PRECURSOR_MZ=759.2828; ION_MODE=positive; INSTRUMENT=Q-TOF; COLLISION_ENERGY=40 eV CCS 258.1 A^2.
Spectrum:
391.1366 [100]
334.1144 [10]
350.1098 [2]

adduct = [2M+Na]+
formula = C17H19F3N4O2
